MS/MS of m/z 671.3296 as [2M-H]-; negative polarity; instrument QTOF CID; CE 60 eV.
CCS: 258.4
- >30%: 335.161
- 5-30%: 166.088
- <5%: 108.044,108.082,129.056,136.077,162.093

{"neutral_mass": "336.1685", "formula": "C17H24N2O5", "smiles": "Cc1cc(C2(C(=O)N3CCC(C(=O)O)C(C)C3)CCOCC2)on1"}
